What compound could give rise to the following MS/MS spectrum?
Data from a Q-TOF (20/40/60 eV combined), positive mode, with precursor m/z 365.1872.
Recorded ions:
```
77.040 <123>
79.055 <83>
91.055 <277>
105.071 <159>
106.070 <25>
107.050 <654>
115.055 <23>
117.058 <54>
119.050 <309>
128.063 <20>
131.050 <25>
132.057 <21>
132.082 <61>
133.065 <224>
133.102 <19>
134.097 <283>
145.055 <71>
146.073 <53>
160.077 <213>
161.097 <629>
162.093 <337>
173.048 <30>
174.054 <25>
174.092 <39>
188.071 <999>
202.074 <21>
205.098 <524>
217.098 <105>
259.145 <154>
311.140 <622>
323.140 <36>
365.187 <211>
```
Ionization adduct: [M+H]+
Monoisotopic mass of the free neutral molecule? 364.1787
Ion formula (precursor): C22H25N2O3+
Determine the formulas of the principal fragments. 188.071 C11H10NO2+, 161.097 C11H13O+, 107.050 C7H7O+
Identify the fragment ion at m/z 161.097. C11H13O+
Neutral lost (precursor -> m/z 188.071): C11H15NO
Signature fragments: 91.055 = benzyl/tropylium
From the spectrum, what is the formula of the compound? C22H24N2O3
Rings/DBs: 12
Which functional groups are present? amide, lactam, benzene ring
Give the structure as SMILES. CC1(C)C(=O)Nc2cc(C(=O)NCc3ccccc3OCC3CC3)ccc21
What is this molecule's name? N-{[2-(cyclopropylmethoxy)phenyl]methyl}-3,3-dimethyl-2-oxo-2,3-dihydro-1H-indole-6-carboxamide
